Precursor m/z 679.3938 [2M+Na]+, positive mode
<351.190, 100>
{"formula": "C17H24N6O", "instrument": "Bruker timsTOF Pro 2", "collision_energy": "stepped 20/40/60 eV", "ccs": "251.0"}
